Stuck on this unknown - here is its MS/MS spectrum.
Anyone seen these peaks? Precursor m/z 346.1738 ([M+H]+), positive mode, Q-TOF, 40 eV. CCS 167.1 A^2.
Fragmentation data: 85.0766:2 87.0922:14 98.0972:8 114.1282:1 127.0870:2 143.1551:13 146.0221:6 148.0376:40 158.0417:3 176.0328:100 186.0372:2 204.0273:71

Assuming [M+H]+, what neutral mass results? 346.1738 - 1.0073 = 345.1665 Da.
Accurate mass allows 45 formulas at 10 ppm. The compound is C16H22F3N3O2 (+0.3 ppm, 6 rings plus double bonds).
Subformula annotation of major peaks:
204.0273 C8H5F3NO2+, loss of C8H18N2
176.0328 C7H5F3NO+, loss of C9H18N2O
148.0376 C6H5F3N+, loss of C10H18N2O2
146.0221 C6H3F3N+, loss of C10H20N2O2
143.1551 C8H19N2+, loss of C8H4F3NO2
98.0972 C6H12N+, loss of C10H11F3N2O2
87.0922 C4H11N2+, loss of C12H12F3NO2
Bond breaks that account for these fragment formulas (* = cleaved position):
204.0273 *C(=O)Cn1cccc(C(F)(F)F)c1=O
176.0328 *Cn1cccc(C(F)(F)F)c1=O
143.1551 *N1CC(CC)C(N(C)C)C1
Which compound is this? 1-{2-[3-(dimethylamino)-4-ethylpyrrolidin-1-yl]-2-oxoethyl}-3-(trifluoromethyl)-1,2-dihydropyridin-2-one, C16H22F3N3O2, SMILES CCC1CN(C(=O)Cn2cccc(C(F)(F)F)c2=O)CC1N(C)C.
